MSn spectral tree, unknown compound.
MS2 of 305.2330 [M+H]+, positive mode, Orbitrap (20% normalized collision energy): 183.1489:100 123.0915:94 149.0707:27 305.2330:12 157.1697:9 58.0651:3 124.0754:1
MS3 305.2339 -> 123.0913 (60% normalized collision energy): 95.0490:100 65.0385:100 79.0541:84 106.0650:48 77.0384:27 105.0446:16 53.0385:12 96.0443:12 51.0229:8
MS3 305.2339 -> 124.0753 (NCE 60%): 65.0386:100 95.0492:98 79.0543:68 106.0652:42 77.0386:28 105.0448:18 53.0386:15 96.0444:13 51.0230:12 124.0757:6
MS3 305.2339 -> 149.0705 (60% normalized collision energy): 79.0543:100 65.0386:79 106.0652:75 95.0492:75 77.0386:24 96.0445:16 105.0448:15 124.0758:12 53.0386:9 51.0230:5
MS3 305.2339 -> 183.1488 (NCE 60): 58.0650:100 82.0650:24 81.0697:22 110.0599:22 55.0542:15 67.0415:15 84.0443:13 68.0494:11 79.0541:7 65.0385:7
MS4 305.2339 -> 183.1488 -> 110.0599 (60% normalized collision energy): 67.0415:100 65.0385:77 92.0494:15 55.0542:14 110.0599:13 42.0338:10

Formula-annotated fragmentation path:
C17H29N4O+ -(C10H18N2O)-> C7H11N2+
C17H29N4O+ -(C10H19N3)-> C7H10NO+
C17H29N4O+ -(C9H20N2)-> C8H9N2O+
C17H29N4O+ -(C7H10N2)-> C10H19N2O+ -(C4H11N)-> C6H8NO+
{"formula": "C17H28N4O", "smiles": "Cc1cccnc1CNC(=O)NC1CC(C)(C)NC(C)(C)C1"}
